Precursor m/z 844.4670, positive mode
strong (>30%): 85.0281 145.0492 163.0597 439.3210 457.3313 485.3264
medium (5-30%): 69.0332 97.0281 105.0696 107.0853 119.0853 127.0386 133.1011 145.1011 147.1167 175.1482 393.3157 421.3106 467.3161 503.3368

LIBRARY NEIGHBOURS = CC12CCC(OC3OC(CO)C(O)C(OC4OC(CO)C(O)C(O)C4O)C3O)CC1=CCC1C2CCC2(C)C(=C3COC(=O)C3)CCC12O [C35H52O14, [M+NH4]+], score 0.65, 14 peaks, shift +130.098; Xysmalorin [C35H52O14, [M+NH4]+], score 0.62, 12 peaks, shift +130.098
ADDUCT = [M+NH4]+
FORMULA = C42H66O16
SMILES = CC1CCC2(C(=O)OC3OC(COC4OC(CO)C(O)C(O)C4O)C(O)C(O)C3O)CCC3(C)C(=CCC4C5(C)CCC(O)C(C)(C(=O)O)C5CCC43C)C2C1(C)O
INSTRUMENT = Orbitrap ID-X
COLLISION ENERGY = stepped or merged NCE 15/20/60
